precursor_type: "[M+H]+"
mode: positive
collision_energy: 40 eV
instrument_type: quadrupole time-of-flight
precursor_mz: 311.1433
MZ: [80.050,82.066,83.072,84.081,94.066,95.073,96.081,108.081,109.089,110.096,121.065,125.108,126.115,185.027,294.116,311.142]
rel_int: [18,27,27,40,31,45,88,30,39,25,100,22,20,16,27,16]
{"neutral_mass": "310.1351", "precursor_ion": "C15H23N2O3S+", "fragments": "294.116 C15H20NO3S+; 121.065 C8H9O+; 109.089 C7H11N+; 108.081 C7H10N+; 96.081 C6H10N+; 95.073 C6H9N+; 94.066 C6H8N+; 84.081 C5H10N+", "formula": "C15H22N2O3S", "groups": "secondary amine, sulfonamide, benzene ring, piperidine, pyrrolidine", "smiles": "CCOc1cccc(S(=O)(=O)N2CCCC3CNCC32)c1"}
